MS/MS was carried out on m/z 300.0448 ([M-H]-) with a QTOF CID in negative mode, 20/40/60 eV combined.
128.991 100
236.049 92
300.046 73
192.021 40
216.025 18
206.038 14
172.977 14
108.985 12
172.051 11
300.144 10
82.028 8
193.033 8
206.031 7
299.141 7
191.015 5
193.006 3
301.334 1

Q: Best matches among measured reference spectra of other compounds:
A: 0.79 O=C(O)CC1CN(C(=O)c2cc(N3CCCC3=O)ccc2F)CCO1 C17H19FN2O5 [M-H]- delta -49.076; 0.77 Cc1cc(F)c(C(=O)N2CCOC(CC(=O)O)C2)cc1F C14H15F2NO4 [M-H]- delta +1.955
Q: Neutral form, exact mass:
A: 301.0517
Q: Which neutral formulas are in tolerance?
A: C13H13ClFNO4 (+1.2 ppm), C14H8F5NO (-1.8 ppm), C8H14Cl2FN5O2 (+4.0 ppm); 55 CHNOPSFCl formulas within 10 ppm
Q: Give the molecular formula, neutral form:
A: C13H13ClFNO4
Q: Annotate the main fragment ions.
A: 236.049 C12H11ClNO2-, 192.021 C10H7ClNO-, 128.991 C6H3ClF-
Q: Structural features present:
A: carboxylic acid; amide; benzene ring; morpholine; aryl fluoride; aryl chloride
Q: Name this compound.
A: 2-[4-(4-chloro-2-fluorobenzoyl)morpholin-2-yl]acetic acid
Q: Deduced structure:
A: O=C(O)CC1CN(C(=O)c2ccc(Cl)cc2F)CCO1
